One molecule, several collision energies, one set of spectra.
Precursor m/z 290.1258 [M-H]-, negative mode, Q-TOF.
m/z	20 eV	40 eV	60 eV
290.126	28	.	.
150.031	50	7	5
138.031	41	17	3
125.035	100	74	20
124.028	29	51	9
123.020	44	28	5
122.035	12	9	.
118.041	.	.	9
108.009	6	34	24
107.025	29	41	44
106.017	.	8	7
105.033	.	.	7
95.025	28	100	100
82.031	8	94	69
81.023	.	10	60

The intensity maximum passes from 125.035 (C5H5N2O2-) at low energy to 95.025 (C4H3N2O-) at high energy.
Give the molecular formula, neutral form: C13H17N5O3
Structure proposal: C(N)(=O)c1ccc(=O)n(Cc2nc(CCC(C)C)no2)n1
